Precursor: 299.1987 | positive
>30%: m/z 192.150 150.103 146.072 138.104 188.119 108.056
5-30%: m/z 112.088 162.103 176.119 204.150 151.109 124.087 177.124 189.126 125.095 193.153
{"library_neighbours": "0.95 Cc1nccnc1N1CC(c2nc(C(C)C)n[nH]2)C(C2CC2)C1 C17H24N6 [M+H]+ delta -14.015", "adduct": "[M+H]+", "candidate_formulas": "C16H22N6 (+2.8 ppm), C13H28F2N2OS (+8.0 ppm), C15H29F3S (-9.3 ppm); 15 CHNOPSFCl formulas within 10 ppm", "formula": "C16H22N6", "groups": "pyrrolidine", "smiles": "CC(C)c1n[nH]c(C2CN(c3cnccn3)CC2C2CC2)n1", "instrument": "Bruker timsTOF Pro 2", "collision_energy": "40 eV", "ccs": "175.2"}
